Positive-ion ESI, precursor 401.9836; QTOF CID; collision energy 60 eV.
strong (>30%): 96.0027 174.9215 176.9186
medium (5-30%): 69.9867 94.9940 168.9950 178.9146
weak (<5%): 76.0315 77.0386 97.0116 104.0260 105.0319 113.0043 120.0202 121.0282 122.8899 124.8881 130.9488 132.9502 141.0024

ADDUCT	[M+H]+
NEUTRAL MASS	400.9755
FORMULA	C15H16BrNO3S2
DIAGNOSTIC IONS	105.0319 = benzoyl, 77.0386 = phenyl
GROUPS	amide, sulfone, benzene ring, thiophene, aryl bromide
SMILES	CCS(=O)(=O)c1ccccc1C(=O)N(C)Cc1cc(Br)cs1
NAME	N-[(4-bromothiophen-2-yl)methyl]-2-(ethanesulfonyl)-N-methylbenzamide
